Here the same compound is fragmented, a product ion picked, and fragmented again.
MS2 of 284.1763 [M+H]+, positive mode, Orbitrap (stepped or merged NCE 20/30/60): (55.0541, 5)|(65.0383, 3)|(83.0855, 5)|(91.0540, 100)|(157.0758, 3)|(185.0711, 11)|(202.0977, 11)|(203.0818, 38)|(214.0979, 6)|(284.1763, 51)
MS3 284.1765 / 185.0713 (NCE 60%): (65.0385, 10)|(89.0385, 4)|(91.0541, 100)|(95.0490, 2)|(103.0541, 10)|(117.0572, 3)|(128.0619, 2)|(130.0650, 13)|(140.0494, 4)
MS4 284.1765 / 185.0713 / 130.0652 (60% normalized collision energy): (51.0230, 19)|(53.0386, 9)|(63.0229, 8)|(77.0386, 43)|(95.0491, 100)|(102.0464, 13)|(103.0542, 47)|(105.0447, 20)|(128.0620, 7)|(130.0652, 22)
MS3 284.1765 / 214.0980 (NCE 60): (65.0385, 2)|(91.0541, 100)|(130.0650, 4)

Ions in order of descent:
C17H22N3O+, minus C6H13N gives C11H9N2O+, minus C2HNO gives C9H8N+
C17H22N3O+, minus C5H10 gives C12H12N3O+
FORMULA	C17H21N3O
SMILES	CC1(C)CCCN1C(=O)c1ccn(Cc2ccccc2)n1
